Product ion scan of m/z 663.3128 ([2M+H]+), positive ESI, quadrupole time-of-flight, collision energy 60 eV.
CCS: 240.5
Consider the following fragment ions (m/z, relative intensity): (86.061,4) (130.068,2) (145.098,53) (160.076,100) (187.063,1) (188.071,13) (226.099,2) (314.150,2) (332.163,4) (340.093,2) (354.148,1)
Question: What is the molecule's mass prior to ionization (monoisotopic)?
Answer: 331.1532
Question: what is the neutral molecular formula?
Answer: C17H21N3O4
Question: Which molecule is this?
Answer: 4-[2-(4-methoxy-1H-indol-3-yl)acetyl]-N-methylmorpholine-2-carboxamide
Question: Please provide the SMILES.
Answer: CNC(=O)C1CN(C(=O)Cc2c[nH]c3cccc(OC)c23)CCO1
